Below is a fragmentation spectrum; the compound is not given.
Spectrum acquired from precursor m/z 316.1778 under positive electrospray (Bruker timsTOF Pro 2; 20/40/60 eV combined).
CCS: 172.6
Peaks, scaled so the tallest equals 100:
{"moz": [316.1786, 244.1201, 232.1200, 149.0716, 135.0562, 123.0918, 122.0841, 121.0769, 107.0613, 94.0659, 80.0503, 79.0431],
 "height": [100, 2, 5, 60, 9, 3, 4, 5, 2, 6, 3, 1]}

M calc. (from [M+H]+): 316.1778 - 1.0073 = 315.1705 Da
23 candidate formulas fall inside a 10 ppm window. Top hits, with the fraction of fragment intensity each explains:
C14H26N3O3P -2.1 ppm, 100%
C16H21N5O2 +3.2 ppm, 100%
C11H22ClN9 +5.9 ppm, 93%
Candidate C16H21N5O2 preferred (+3.2 ppm, RDBE 9); candidates such as C14H26N3O3P achieve the same coverage only with more heteroatom kinds.
Interpretation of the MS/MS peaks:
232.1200 C11H14N5O+, loss of C5H8O
149.0716 C8H9N2O+, loss of C8H13N3O
135.0562 C7H7N2O+, loss of C9H15N3O
122.0841 C7H10N2+, loss of C9H12N3O2
121.0769 C7H9N2+, loss of C9H13N3O2
Candidate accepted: C1COC(Cn2cc(NC(=O)c3ccc(N(C)C)nc3)cn2)C1, C16H21N5O2.
